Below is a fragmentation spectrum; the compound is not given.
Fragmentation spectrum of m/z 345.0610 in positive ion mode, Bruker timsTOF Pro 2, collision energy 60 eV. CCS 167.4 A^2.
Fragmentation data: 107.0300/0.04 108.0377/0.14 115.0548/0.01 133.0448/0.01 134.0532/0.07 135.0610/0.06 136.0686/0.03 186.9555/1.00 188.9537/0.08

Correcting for [M+H]+, the parent compound comes out at 345.0610 - 1.0073 = 344.0537 Da.
Allowing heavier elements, C14H18BrFN2O2 fits at +0.5 ppm (RDBE 6).
Fragment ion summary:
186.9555 C7H5BrF+, loss of C7H14N2O2
136.0686 C9H9F+, loss of C5H10BrN2O2
135.0610 C9H8F+, loss of C5H11BrN2O2
134.0532 C9H7F+, loss of C5H12BrN2O2
108.0377 C7H5F+, loss of C7H14BrN2O2
107.0300 C7H4F+, loss of C7H15BrN2O2
The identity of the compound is CC(CC(N)=O)C(=O)NCCCc1ccc(Br)cc1F, formula C14H18BrFN2O2.
Because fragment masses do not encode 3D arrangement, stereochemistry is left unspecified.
